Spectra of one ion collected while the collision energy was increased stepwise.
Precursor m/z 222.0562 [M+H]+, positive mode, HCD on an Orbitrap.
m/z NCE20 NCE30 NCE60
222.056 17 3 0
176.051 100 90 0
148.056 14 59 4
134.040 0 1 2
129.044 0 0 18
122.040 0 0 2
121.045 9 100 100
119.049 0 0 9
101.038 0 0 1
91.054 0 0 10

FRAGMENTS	176.051 C10H7FNO+; 148.056 C9H7FN+
FORMULA	C11H8FNO3
SMILES	O=C(O)Cc1coc(-c2ccc(F)cc2)n1
